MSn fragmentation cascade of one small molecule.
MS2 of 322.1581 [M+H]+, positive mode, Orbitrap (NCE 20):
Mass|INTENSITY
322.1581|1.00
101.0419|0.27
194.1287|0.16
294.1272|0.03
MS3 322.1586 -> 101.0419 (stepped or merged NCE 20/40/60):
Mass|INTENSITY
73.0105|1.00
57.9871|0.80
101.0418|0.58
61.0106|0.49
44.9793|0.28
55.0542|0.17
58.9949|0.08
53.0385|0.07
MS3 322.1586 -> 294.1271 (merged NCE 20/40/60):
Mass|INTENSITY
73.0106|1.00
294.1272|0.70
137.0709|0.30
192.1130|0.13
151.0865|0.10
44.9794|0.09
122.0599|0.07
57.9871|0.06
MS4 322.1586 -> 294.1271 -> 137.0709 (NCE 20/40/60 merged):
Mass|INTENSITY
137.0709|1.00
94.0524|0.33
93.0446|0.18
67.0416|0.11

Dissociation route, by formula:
C16H24N3O2S+ -(C11H15N3O2)-> C5H9S+
C16H24N3O2S+ -(C2H4)-> C14H20N3O2S+ -(C7H11NOS)-> C7H9N2O+
{"formula": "C16H23N3O2S", "smiles": "COc1cncc(N2CCN(C(=O)C3(SC)CCC3)CC2)c1"}
